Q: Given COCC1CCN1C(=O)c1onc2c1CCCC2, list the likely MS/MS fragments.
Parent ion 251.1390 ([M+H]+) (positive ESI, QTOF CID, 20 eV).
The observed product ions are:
ABUNDANT	150.055 [C8H8NO2+],219.114 [C12H15N2O2+]
LESS ABUNDANT	85.066 [C5H9O+],179.082 [C9H11N2O2+],191.119 [C11H15N2O+],251.140 [C13H19N2O3+]
LOW ABUNDANCE	80.013 [C4H2NO+],122.061 [C7H8NO+]
